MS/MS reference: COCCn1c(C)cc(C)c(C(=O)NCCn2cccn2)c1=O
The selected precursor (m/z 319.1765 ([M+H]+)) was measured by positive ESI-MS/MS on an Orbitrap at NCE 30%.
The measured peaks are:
above 30% of base peak: 208.0970 [C11H14NO3+], 251.1392 [C13H19N2O3+]. 5-30%: 226.1076. below 5%: 150.0550 [C8H8NO2+], 176.0708 [C10H10NO2+].
